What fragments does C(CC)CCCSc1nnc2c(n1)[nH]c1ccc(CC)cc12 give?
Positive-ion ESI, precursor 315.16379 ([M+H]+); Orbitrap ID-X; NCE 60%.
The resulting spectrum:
masses = np.array([41.03865,43.05430,131.06052,145.07617,146.08395,157.07622,158.07130,172.08711,173.09488,231.07005])
heights = np.array([3,3,4,3,3,6,100,26,96,41])
